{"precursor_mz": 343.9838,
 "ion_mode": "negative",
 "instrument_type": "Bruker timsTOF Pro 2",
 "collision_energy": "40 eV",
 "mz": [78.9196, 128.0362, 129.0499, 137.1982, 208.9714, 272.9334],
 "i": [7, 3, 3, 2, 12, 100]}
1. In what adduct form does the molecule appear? [M-H]-
2. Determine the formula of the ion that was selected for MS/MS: C10H11BrN5O2S-
3. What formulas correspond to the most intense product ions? 78.9196 Br-
4. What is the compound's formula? C10H12BrN5O2S
5. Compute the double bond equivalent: 7
6. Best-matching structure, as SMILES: Cc1cc(Br)cc(S(=O)(=O)NCc2nnn(C)n2)c1
7. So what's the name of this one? 3-bromo-5-methyl-N-[(2-methyl-2H-1,2,3,4-tetrazol-5-yl)methyl]benzene-1-sulfonamide
